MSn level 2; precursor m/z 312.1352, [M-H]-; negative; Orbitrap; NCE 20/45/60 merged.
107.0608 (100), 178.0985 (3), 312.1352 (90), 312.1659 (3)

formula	C17H19N3O3
smiles	Cc1nc2c([nH]1)CC(C(=O)NCc1ccc3c(c1)OCO3)CC2
